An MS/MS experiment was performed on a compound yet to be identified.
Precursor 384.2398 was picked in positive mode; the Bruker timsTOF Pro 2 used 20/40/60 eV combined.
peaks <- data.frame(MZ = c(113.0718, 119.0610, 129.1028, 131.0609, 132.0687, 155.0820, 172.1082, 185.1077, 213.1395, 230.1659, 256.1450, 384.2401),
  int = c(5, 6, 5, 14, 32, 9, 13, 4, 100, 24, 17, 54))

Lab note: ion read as [M+H]+, so M = 384.2398 - 1.0073 = 383.2325 Da.
Tolerance 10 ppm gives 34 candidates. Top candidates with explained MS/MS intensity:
C12H31FN9O2P +0.7 ppm, 90%
C21H29N5O2 +1.0 ppm, 100%
C19H28F3N5 +7.4 ppm, 86%
On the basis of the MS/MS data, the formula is C21H29N5O2 (+1.0 ppm; 10 rings and double bonds).
Major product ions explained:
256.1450 C15H18N3O+, loss of C6H12N2O
230.1659 C14H20N3+, loss of C7H10N2O2
213.1395 C14H17N2+, loss of C7H13N3O2
172.1082 C7H14N3O2+, loss of C14H16N2
155.0820 C7H11N2O2+, loss of C14H19N3
132.0687 C8H8N2+, loss of C13H22N3O2
131.0609 C8H7N2+, loss of C13H23N3O2
129.1028 C6H13N2O+, loss of C15H17N3O
119.0610 C7H7N2+, loss of C14H23N3O2
It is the C21H29N5O2 compound drawn as CC(=O)N1CC(CNC(=O)NC(c2nc3ccccc3[nH]2)C2CCCCC2)C1.
